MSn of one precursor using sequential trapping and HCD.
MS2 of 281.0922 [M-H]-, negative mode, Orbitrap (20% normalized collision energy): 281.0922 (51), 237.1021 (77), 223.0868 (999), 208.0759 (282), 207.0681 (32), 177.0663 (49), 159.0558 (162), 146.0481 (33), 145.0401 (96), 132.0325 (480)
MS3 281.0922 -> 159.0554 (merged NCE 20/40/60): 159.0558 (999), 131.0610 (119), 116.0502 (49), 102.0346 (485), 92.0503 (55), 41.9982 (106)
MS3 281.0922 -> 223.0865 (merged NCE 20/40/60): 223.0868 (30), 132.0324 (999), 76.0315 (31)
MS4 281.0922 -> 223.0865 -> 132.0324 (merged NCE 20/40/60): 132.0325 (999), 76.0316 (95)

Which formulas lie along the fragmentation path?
C16H13N2O3- -(C7H6O2)-> C9H7N2O-
C16H13N2O3- -(C2H2O2)-> C14H11N2O- -(C7H7)-> C7H4N2O-
{"formula": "C16H14N2O3", "smiles": "O=C(O)COc1nn(Cc2ccccc2)c2ccccc12", "name": "bendazac"}
